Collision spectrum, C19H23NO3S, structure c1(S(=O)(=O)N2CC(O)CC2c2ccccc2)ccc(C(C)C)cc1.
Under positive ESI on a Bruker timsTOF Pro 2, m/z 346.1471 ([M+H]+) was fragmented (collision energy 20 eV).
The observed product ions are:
Intense, above 30% of base peak	129.071 145.089 183.048 242.085 328.137
Moderate, 5-30%	119.086 144.082 160.076 185.064 200.075 212.075
CCS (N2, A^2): 175.8
